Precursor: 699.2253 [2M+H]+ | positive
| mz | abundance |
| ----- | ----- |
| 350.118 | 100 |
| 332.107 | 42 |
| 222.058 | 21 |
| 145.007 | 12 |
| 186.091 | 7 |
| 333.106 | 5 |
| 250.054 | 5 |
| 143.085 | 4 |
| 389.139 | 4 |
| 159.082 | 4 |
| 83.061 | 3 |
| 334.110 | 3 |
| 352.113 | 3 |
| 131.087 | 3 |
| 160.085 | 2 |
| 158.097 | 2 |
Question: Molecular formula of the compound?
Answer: C16H19N3O4S
Question: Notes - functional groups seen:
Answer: carboxylic acid; sulfonamide; benzene ring; pyrrolidine; pyrazole
Question: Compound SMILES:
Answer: Cc1cccc(C2CN(S(=O)(=O)c3cnn(C)c3)CC2C(=O)O)c1
Question: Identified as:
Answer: rac-(3R,4S)-1-[(1-methyl-1H-pyrazol-4-yl)sulfonyl]-4-(3-methylphenyl)pyrrolidine-3-carboxylic acid
Question: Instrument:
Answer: Bruker timsTOF Pro 2
Question: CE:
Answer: 20/40/60 eV combined
Question: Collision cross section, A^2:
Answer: 262.8
